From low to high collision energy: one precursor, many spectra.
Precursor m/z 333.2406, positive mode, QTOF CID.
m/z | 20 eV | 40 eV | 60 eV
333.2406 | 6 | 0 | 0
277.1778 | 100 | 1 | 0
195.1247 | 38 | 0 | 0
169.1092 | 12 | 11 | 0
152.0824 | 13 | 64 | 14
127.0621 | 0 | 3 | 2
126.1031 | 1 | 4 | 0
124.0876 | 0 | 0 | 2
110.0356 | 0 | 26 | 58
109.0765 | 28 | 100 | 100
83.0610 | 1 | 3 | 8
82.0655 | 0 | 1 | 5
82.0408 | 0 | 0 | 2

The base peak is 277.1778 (C13H21N6O+) when the collision energy is low and 109.0765 (C6H9N2+) when it is high.
What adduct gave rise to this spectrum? [M+H]+. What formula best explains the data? C17H28N6O. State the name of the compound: 1-[1-(1-tert-butyl-3-methyl-1H-pyrazol-4-yl)ethyl]-3-(1-propyl-1H-pyrazol-4-yl)urea. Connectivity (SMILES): CCCn1cc(NC(=O)NC(C)c2cn(C(C)(C)C)nc2C)cn1.
